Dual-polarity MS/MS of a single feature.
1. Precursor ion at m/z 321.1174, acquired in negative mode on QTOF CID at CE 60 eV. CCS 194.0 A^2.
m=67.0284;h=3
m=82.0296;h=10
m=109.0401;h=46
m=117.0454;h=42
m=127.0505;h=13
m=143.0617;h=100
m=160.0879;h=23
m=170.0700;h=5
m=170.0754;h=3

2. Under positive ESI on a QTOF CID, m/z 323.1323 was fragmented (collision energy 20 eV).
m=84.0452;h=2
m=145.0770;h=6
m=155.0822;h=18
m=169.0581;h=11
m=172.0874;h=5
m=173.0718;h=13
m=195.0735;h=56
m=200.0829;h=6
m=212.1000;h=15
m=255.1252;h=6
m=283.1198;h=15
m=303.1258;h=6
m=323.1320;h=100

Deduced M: 322.1247 from 321.1174 as [M-H]-, 322.1250 from 323.1323 as [M+H]+.
{"formula": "C15H16F2N4O2", "fragments": "from the [M-H]- precursor, 160.0879 C9H10N3-, 143.0617 C9H7N2-, 127.0505 C5H7N2O2-, 117.0454 C7H5N2-, 109.0401 C5H5N2O-", "smiles": "CC(NC(=O)C1CCC(=O)N1)c1nc2ccccc2n1C(F)F"}
